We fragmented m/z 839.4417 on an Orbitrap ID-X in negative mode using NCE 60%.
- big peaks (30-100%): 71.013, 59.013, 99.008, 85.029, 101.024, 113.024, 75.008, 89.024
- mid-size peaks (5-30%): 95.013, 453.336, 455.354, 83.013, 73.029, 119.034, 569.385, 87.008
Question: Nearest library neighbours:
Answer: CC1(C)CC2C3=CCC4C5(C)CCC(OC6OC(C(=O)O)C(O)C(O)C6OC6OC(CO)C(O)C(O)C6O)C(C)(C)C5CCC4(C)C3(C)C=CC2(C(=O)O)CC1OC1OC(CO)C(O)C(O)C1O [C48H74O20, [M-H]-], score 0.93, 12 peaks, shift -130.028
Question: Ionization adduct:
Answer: [M+HCOO]-
Question: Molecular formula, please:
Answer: C42H66O14
Question: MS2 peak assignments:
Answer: 101.024 C4H5O3-; 99.008 C4H3O3-; 85.029 C4H5O2-; 71.013 C3H3O2-; 59.013 C2H3O2-
Question: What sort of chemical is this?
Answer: Lipids and lipid-like molecules > Prenol lipids
Question: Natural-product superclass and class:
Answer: Terpenoids / Triterpenoids / Oleanane triterpenoids
Question: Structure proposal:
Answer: CC1(C)CCC2(C(=O)O)CCC3(C)C(=CCC4C5(C)CCC(OC6OC(C(=O)O)C(O)C(O)C6OC6OC(CO)C(O)C(O)C6O)C(C)(C)C5CCC43C)C2C1
Question: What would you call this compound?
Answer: Zingibroside R1
